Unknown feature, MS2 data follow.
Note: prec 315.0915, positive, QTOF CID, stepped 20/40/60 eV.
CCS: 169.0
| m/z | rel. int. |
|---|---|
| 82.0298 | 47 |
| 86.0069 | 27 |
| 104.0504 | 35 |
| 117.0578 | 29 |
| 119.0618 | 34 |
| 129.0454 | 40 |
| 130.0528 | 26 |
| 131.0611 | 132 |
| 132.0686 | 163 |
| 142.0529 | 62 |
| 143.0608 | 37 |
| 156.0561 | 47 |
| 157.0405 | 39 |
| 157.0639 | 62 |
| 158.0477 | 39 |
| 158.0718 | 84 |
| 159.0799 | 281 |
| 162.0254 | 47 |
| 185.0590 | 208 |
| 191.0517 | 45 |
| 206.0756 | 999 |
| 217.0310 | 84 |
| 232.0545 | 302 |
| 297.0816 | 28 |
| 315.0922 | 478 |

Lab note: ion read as [M+H]+, so M = 315.0915 - 1.0073 = 314.0842 Da.
The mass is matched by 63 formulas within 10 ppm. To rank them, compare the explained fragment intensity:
C12H15FN4O3S -2.1 ppm, 97%
C12H12F2N4O4 +5.0 ppm, 97%
C15H14N4O2S +1.5 ppm, 96%
C10H15ClN8S +4.2 ppm, 94%
C7H16ClFN8OS +0.6 ppm, 87%
Fragment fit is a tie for C15H14N4O2S and C12H12F2N4O4. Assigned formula C15H14N4O2S (+1.5 ppm, RDBE 11).
Peak-by-peak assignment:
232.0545 C11H10N3OS+, loss of C4H5NO
206.0756 C10H12N3S+, loss of C5H3NO2
158.0718 C9H8N3+, loss of C6H7NO2S
156.0561 C9H6N3+, loss of C6H9NO2S
143.0608 C9H7N2+, loss of C6H8N2O2S
142.0529 C9H6N2+, loss of C6H9N2O2S
82.0298 C4H4NO+, loss of C11H11N3OS
Fragment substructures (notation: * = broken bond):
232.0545 *C(=O)Nc1c(SC)cnn1-c1ccccc1
206.0756 *Nc1c(SC)cnn1-c1ccccc1
158.0718 *Nc1c(*)cnn1-c1ccccc1
156.0561 *Nc1c(*)cnn1-c1ccccc1
Conclusion: N-[4-(methylsulfanyl)-1-phenyl-1H-pyrazol-5-yl]-2-(1,2-oxazol-3-yl)acetamide, C15H14N4O2S, c1ccccc1-n1ncc(SC)c1NC(=O)Cc1ccon1.
